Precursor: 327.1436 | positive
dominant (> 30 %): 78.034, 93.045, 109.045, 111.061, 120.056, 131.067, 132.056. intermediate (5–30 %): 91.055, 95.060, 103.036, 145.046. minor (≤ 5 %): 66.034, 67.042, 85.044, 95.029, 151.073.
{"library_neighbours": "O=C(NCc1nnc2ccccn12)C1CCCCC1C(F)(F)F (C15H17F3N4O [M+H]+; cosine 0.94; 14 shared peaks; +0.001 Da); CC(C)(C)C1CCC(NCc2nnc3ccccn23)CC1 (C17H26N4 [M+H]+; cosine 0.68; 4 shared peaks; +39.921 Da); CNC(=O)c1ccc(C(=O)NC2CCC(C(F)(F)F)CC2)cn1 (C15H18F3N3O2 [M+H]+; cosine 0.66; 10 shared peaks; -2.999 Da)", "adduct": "[M+H]+", "neutral_mass": "326.1354", "formula": "C15H17F3N4O", "precursor_ion": "C15H18F3N4O+", "smiles": "C1CCC(C(=O)NCc2nnc3ccccn23)CC1C(F)(F)F", "instrument": "Bruker timsTOF Pro 2", "collision_energy": "60 eV", "ccs": "175.4"}
